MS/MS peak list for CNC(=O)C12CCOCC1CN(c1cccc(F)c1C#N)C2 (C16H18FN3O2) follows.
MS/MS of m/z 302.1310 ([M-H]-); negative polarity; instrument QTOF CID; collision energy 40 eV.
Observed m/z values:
strong (>30%): 135.036
medium (5-30%): 97.066 120.025 126.091 215.099 227.098
weak (<5%): 138.056 215.106
